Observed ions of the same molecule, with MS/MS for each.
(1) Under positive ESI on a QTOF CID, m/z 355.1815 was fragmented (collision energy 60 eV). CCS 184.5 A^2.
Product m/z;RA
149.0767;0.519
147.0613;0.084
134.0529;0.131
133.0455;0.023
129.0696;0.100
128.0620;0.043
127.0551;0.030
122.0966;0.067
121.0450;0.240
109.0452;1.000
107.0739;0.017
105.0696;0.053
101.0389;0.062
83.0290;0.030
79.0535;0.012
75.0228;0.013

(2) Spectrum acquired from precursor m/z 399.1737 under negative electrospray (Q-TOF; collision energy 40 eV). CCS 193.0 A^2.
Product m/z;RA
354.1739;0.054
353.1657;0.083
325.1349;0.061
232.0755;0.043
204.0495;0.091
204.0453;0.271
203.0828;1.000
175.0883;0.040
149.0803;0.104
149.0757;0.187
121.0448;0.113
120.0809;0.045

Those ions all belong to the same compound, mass 354.1742 from 355.1815 as [M+H]+, 354.1755 from 399.1737 as [M+HCOO]-.
Give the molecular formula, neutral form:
C21H23FN2O2
Give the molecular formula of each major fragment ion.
from the [M+H]+ precursor, 149.0767 C10H10F+; 134.0529 C9H7F+; 129.0696 C10H9+; 121.0450 C8H6F+; 109.0452 C7H6F+
Assigned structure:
C1CC(C(=O)NCC(=O)Nc2c(C)cccc2C)(c2cccc(F)c2)C1
